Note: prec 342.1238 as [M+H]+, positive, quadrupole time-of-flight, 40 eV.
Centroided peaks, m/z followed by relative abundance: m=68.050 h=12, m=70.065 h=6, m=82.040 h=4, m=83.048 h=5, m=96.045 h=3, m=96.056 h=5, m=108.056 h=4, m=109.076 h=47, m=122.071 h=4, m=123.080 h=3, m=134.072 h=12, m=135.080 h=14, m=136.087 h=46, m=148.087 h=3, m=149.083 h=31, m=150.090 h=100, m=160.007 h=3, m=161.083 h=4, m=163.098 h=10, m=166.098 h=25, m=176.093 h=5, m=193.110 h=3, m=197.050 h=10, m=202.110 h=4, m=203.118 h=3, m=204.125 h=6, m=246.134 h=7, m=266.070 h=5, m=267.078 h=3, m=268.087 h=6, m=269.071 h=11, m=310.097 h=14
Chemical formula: C13H19N5O4S. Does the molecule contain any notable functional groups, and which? methoxy; sulfonamide. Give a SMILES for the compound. COCc1nc2n(n1)CCCC2NS(=O)(=O)c1c(C)noc1C. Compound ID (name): N-[2-(methoxymethyl)-5H,6H,7H,8H-[1,2,4]triazolo[1,5-a]pyridin-8-yl]-3,5-dimethyl-1,2-oxazole-4-sulfonamide.
